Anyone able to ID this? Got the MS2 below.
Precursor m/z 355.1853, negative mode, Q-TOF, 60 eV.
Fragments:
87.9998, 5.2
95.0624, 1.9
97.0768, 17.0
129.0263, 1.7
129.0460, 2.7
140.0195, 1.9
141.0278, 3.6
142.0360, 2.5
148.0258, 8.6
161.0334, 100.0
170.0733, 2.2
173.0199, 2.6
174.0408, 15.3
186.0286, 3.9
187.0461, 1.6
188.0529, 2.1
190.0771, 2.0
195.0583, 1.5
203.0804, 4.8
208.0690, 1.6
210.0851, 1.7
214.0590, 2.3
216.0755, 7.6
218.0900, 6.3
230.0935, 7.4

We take [M-H]-, so the intact neutral weighs 355.1853 + 1.0073 = 356.1926 Da.
10 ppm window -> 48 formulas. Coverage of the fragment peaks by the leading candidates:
C16H23F3N6 -3.0 ppm, 92%
C11H29N6O5P -3.2 ppm, 88%
C17H28N2O6 -6.1 ppm, 87%
C13H24F4N6O -6.2 ppm, 87%
Fragment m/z 129.0263 (C5H3F2N2-) is derivable from C16H23F3N6 only; C11H29N6O5P lacks the atoms for it.
Taking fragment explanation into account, C16H23F3N6 ranks highest (-3.0 ppm; RDBE 7).
Identify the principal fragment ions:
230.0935 C10H11F3N3-, loss of C6H11N3
218.0900 C9H11F3N3-, loss of C7H11N3
216.0755 C9H9F3N3-, loss of C7H13N3
203.0804 C9H10F3N2-, loss of C7H12N4
174.0408 C7H5F3N2-, loss of C9H17N4
161.0334 C6H4F3N2-, loss of C10H18N4
148.0258 C5H3F3N2-, loss of C11H19N4
Interpreted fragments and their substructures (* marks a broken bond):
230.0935 *CN1CCCC(c2ncc(C(F)(F)F)[nH]2)C1
218.0900 *N1CCCC(c2ncc(C(F)(F)F)[nH]2)C1
216.0755 *N1CCCC(c2ncc(C(F)(F)F)[nH]2)C1
203.0804 *CCCC(C*)c1ncc(C(F)(F)F)[nH]1
What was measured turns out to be CC(C)Cn1ncnc1CN1CCCC(c2ncc(C(F)(F)F)[nH]2)C1, i.e. C16H23F3N6.
